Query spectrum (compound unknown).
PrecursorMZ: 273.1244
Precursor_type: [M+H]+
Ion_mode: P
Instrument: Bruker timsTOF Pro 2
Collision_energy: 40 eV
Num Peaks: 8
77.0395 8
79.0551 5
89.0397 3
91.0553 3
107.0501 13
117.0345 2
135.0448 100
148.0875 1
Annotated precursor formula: C15H17N2O3+
What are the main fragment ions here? 135.0448 C8H7O2+, 107.0501 C7H7O+, 91.0553 C7H7+, 89.0397 C7H5+, 79.0551 C6H7+, 77.0395 C6H5+
Motif-indicating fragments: 91.0553 = benzyl/tropylium, 77.0395 = phenyl
Q: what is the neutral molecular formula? C15H16N2O3
Calc. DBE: 9
Q: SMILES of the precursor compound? n1(Cc2cccc(C(=O)O)c2)cnc(C(C)C)cc1=O
Common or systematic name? 3-{[6-oxo-4-(propan-2-yl)-1,6-dihydropyrimidin-1-yl]methyl}benzoic acid
